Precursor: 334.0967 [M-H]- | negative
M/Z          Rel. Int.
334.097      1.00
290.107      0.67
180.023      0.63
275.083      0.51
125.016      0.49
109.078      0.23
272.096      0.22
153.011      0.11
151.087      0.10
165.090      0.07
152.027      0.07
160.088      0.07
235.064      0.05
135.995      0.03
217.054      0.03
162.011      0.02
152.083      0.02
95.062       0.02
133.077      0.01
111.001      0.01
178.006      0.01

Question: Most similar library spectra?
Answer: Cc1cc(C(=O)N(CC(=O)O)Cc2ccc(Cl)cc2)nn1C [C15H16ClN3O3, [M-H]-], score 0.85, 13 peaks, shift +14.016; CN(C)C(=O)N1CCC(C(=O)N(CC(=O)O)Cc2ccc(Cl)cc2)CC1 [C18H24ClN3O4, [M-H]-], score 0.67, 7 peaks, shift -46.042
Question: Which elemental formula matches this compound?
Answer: C16H18ClN3O3
Question: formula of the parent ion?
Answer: C16H17ClN3O3-
Question: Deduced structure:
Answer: CCc1cc(C(=O)N(CC(=O)O)Cc2ccc(Cl)cc2)n(C)n1
Question: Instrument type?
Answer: Bruker timsTOF Pro 2
Question: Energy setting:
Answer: 20 eV
Question: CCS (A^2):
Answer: 184.8
